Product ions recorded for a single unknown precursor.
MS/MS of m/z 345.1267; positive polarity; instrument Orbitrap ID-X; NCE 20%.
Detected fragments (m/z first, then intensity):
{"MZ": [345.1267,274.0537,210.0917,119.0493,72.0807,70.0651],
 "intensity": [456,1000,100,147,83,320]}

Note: [M+H]+ assumed; M = 345.1267 - 1.0073 = 344.1194 Da.
Mass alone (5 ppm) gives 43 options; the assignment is C18H20N2O3S, error -0.1 ppm, RDBE 10.
Peak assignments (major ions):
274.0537 C14H12NO3S+, loss of pyrrolidine (C4H9N)
210.0917 C14H12NO+, loss of C4H9NO2S
119.0493 C8H7O+, loss of C10H14N2O2S
72.0807 C4H10N+, loss of C14H11NO3S
70.0651 C4H8N+, loss of C14H13NO3S; pyrrolinium (proline/pyrrolidine immonium)
Pretty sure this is 3-methyl-N-[4-(pyrrolidin-1-ylsulfonyl)phenyl]benzamide, C18H20N2O3S, SMILES Cc1cccc(C(=O)Nc2ccc(S(=O)(=O)N3CCCC3)cc2)c1.
